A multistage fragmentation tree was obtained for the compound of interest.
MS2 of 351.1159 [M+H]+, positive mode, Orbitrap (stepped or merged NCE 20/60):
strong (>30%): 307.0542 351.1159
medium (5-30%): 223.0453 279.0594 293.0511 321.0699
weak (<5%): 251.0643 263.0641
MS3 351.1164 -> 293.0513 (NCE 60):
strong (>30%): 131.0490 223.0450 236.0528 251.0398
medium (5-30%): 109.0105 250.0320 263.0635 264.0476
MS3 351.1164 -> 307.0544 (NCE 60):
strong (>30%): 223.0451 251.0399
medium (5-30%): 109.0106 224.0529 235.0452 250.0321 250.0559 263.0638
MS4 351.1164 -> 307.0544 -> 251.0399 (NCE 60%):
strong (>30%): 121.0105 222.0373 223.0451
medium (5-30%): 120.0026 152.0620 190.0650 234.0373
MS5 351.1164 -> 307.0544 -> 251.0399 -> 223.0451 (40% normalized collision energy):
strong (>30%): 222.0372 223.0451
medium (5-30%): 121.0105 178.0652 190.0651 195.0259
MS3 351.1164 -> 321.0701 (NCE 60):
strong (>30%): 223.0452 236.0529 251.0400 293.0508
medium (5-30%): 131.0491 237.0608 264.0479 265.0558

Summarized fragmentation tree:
C20H19N2O2S+ -(C3H8)-> C17H11N2O2S+ -(C2H2NO)-> C15H9NOS+ -(CO)-> C14H9NS+
C20H19N2O2S+ -(C2H6)-> C18H13N2O2S+
Question: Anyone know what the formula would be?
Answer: C20H18N2O2S
Question: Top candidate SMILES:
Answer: c12ccccc1nc(-c1cc3ccc(N(CC)CC)cc3oc1=O)s2
Question: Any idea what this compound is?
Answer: Coumarin 6
Question: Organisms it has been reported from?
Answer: Ferula fukanensis
